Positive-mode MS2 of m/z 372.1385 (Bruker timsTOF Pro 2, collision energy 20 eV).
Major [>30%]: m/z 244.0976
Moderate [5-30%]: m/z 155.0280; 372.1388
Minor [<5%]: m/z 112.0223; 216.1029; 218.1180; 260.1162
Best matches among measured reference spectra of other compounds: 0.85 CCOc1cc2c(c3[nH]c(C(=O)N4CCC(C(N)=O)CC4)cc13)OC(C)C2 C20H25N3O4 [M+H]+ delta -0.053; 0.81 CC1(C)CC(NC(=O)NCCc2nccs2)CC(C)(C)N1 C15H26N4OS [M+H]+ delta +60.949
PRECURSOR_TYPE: [M+H]+
Q: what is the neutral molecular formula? C19H21N3O3S
What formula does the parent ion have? C19H22N3O3S+
Interpreted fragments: 244.0976 C14H14NO3+; 216.1029 C13H14NO2+; 155.0280 C6H7N2OS+
Predicted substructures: amide, benzene ring, indole, thiazole
SMILES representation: CCOc1cc2c(c3[nH]c(C(=O)NCc4nc(C)cs4)cc13)OC(C)C2
